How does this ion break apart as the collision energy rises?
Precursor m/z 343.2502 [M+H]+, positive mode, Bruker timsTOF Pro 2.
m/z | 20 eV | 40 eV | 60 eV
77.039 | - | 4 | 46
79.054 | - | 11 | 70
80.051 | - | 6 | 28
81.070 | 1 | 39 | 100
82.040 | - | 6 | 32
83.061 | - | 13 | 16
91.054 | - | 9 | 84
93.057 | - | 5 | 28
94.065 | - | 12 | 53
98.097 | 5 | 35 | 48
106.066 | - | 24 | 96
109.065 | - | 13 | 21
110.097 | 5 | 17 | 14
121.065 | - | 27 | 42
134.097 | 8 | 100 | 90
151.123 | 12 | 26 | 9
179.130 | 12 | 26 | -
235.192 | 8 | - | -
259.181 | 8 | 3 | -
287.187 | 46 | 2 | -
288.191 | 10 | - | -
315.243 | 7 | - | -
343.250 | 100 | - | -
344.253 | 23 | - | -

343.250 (C20H31N4O+) rules the low-energy spectrum, and 81.070 (C6H9+) rules the high-energy one.
FRAGMENTS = 287.187 C16H23N4O+; 179.130 C9H15N4+; 134.097 C9H12N+; 121.065 C8H9O+; 110.097 C7H12N+; 109.065 C7H9O+; 106.066 C7H8N+; 98.097 C6H12N+
FORMULA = C20H30N4O
SMILES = Cc1cccc(OC2CCCCC2NCc2cn(C(C)(C)C)nn2)c1
